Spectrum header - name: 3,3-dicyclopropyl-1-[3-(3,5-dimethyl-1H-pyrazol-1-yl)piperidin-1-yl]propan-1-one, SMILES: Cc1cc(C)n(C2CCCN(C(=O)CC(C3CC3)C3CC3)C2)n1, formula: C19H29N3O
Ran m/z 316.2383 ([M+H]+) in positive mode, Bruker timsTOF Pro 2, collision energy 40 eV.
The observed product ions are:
84.0812: I = 100 (C5H10N+), 95.0861: I = 19 (C7H11+), 110.0612: I = 16 (C6H8NO+), 206.1300: I = 11 (C11H16N3O+), 97.0765: I = 8 (C5H9N2+),
220.1708: I = 7 (C14H22NO+), 109.1018: I = 6 (C8H13+), 180.1504: I = 4 (C10H18N3+)
